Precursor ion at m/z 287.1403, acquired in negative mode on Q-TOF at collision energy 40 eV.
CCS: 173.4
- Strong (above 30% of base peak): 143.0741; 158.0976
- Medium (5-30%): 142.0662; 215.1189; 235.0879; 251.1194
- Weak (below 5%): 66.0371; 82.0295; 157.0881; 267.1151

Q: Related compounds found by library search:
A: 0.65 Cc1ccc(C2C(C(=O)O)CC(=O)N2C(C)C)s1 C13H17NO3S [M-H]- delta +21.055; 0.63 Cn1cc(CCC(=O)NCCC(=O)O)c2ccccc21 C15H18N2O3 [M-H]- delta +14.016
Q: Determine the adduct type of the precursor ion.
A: [M-H]-
Q: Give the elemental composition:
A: C16H20N2O3
Q: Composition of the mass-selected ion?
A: C16H19N2O3-
Q: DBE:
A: 8
Q: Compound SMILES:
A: CC(C)c1ccc2cc(C(=O)N3CC(O)C(O)C3)[nH]c2c1
